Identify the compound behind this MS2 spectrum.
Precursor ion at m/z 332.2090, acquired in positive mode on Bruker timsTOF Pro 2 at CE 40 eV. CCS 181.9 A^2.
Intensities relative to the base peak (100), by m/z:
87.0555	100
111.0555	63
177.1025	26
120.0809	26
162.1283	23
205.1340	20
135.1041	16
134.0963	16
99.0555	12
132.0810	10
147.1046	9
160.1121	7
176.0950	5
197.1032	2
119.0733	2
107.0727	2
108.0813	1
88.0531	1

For [M+H]+ the neutral molecule weighs 332.2090 - 1.0073 = 331.2017.
Exam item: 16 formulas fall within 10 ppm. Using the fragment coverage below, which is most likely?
C14H26FN5O3 -0.7 ppm, 81%
C15H30N3O3P -2.3 ppm, 81%
C17H25N5O2 +2.7 ppm, 100%
C14H29N5O2S -7.5 ppm, 80%
Result: C17H25N5O2 explains the most MS/MS signal at +2.7 ppm, RDBE 8.
Peak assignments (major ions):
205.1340 C12H17N2O+, loss of C5H9N3O
177.1025 C10H13N2O+, loss of C7H13N3O
162.1283 C11H16N+, loss of C6H10N4O2
135.1041 C9H13N+, loss of C8H13N4O2
134.0963 C9H12N+, loss of C8H14N4O2
120.0809 C8H10N+, loss of C9H16N4O2
111.0555 C5H7N2O+, loss of C12H19N3O
99.0555 C4H7N2O+, loss of C13H19N3O
87.0555 C3H7N2O+, loss of C14H19N3O
Answer: C17H25N5O2, CCN(CCNC(=O)NCCc1nc(C)no1)c1cccc(C)c1
